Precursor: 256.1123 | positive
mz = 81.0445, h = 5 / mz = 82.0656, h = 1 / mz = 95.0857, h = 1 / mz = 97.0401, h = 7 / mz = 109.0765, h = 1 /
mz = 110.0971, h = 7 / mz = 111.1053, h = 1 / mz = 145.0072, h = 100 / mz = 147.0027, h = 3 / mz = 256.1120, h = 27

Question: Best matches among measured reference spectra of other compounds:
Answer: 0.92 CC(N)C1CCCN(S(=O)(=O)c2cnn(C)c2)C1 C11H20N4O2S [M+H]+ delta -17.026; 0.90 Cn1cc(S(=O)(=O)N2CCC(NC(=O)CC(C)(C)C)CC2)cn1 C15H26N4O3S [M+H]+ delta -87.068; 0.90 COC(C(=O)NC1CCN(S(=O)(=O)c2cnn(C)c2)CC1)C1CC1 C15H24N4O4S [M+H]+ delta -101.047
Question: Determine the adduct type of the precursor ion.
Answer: [M+H-NH3]+
Question: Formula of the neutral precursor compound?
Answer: C11H20N4O2S
Question: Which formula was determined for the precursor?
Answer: C11H18N3O2S+
Question: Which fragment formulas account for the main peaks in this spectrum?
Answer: 145.0072 C4H5N2O2S+, 110.0971 C7H12N+, 81.0445 C4H5N2+
Question: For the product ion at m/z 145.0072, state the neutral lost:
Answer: C7H13N
Question: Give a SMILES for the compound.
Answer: CC(N)C1CCCCN1S(=O)(=O)c1cnn(C)c1
Question: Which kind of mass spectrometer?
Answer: Bruker timsTOF Pro 2
Question: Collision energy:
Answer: 20/40/60 eV combined
Question: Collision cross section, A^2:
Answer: 152.1
